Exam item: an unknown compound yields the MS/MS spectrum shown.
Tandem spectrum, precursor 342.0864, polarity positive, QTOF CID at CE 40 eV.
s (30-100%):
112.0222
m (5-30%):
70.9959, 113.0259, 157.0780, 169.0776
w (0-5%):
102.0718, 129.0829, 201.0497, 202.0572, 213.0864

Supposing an [M+H]+ ion, M works out to 342.0864 - 1.0073 = 341.0791 Da.
Mass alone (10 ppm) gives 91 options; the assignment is C13H16FN5OS2, error +3.2 ppm, RDBE 8.
Breaking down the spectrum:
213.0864 C10H14FN2S+, loss of C3H3N3OS
157.0780 C7H10FN2O+, loss of C6H7N3S2
129.0829 C6H10FN2+, loss of C7H7N3OS2
102.0718 C5H9FN+, loss of C8H8N4OS2
Annotated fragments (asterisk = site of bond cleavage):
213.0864 *CC1CC(F)CN1Cc1csc(C)n1
157.0780 *CN1CC(F)CC1CNC(*)=O
129.0829 *CN1CC(F)CC1CN*
Everything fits C(c1csc(C)n1)N1CC(F)CC1CNC(=O)c1cnns1, a C13H16FN5OS2 molecule.
